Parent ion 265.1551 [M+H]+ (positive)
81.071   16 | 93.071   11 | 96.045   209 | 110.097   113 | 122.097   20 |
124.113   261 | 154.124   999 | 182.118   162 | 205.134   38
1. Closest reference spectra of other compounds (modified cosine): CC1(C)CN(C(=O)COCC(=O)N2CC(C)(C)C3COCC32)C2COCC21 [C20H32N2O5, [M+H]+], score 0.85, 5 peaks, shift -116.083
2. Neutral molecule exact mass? 264.1474
3. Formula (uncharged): C14H20N2O3
4. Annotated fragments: 182.118 C10H16NO2+, 154.124 C9H16NO+, 124.113 C8H14N+, 110.097 C7H12N+, 96.045 C5H6NO+
5. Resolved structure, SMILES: C1CC2CN(Cc3ncc(C)o3)C(C(=O)OC)C2C1
6. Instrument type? Bruker timsTOF Pro 2
7. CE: 40 eV
8. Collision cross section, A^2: 159.6
